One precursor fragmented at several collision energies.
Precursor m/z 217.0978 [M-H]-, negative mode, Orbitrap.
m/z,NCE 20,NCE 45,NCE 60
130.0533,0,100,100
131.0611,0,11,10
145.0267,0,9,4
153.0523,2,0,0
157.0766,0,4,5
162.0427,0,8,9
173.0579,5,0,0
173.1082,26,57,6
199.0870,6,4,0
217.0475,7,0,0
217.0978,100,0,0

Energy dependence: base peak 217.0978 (C12H13N2O2-) at low CE -> 130.0533 (C8H6N2-) at high CE.
Fragments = 173.1082 C11H13N2-, 131.0611 C8H7N2-, 130.0533 C8H6N2-
Formula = C12H14N2O2
Smiles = CC(C)(Cc1nc2ccccc2[nH]1)C(=O)O
